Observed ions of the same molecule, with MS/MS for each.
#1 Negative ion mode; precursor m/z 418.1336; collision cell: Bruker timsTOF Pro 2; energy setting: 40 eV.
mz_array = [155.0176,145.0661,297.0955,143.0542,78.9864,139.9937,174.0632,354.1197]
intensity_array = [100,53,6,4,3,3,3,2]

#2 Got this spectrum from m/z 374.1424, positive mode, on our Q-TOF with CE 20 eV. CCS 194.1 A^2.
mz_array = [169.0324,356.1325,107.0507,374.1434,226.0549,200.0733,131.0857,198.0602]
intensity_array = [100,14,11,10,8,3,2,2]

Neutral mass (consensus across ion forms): 373.1354 from 418.1336 as [M+HCOO]-; 373.1351 from 374.1424 as [M+H]+
Proposed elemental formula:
C20H23NO4S
MS2 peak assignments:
from the [M+HCOO]- precursor, 155.0176 C7H7O2S-, 145.0661 C10H9O-, 143.0542 C7H11OS-, 78.9864 CH3O2S-
What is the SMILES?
CN(Cc1ccc(S(C)(=O)=O)cc1)C(=O)C1(O)CCc2ccccc2C1
